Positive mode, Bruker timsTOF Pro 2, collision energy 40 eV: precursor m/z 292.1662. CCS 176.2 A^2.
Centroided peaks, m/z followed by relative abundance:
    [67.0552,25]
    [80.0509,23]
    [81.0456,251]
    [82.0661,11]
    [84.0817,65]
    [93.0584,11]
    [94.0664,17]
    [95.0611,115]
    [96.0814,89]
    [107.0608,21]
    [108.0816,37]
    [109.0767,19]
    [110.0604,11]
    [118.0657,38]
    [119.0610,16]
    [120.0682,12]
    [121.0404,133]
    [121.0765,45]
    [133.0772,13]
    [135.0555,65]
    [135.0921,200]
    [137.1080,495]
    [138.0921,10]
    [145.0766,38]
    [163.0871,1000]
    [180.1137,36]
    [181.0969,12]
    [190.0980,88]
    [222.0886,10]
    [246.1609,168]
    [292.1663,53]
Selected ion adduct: [M+H]+
Formula: C15H21N3O3
Please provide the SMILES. CC1CCn2ncc(C(=O)NC(CC3CC3)C(=O)O)c2C1
